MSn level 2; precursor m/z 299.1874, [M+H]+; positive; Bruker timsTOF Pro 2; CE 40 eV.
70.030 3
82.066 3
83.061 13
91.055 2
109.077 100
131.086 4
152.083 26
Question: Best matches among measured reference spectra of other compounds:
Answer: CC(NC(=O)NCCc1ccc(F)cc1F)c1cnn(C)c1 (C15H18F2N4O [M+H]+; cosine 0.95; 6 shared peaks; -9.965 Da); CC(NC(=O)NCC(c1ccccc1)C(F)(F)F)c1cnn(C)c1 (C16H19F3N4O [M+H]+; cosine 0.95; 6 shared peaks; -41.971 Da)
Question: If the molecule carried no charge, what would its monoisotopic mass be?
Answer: 298.1794
Question: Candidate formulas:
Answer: C17H22N4O (+2.6 ppm), C15H27N2O2P (-3.0 ppm), C11H24F2N4O3 (-5.1 ppm), C16H26O5 (+7.0 ppm); 17 CHNOPSFCl formulas within 10 ppm
Question: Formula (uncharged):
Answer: C17H22N4O
Question: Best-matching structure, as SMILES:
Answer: c1ccccc1C1CC(NC(=O)NC(C)c2cnn(C)c2)C1
